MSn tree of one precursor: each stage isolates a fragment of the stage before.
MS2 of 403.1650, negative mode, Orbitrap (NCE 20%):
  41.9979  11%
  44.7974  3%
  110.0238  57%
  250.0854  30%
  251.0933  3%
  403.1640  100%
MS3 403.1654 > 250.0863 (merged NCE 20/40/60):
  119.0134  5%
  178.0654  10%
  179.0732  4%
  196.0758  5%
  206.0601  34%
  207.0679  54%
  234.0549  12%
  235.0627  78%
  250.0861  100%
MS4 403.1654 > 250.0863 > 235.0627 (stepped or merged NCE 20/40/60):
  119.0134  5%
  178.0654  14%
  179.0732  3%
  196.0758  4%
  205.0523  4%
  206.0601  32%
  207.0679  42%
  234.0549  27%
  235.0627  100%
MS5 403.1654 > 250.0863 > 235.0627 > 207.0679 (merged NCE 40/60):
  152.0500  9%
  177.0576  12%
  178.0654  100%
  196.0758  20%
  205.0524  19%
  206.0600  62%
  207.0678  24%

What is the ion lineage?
C24H23N2O4- -(C8H11NO2)-> C16H12NO2- -(CH3)-> C15H9NO2- -(CO)-> C14H9NO-
Adduct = [M-H]-
Formula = C24H24N2O4
Smiles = CCOc1ccc(C(CNC(=O)c2ccco2)c2c[nH]c3ccccc23)cc1OC
